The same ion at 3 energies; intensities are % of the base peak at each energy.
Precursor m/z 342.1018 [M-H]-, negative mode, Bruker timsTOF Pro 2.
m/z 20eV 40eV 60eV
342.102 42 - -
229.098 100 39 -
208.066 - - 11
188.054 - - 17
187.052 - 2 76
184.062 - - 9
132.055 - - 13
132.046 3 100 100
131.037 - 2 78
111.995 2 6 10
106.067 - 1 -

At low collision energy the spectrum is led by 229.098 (C13H13N2O2-); at high energy, 132.046 (C8H6NO-) takes over.
Q: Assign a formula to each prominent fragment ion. 229.098 C13H13N2O2-; 187.052 C10H7N2O2-; 132.046 C8H6NO-
Formula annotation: C18H18ClN3O2
Give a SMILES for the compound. Cc1ccc(C(=O)NCC2CC2)cc1NC(=O)c1ccncc1Cl
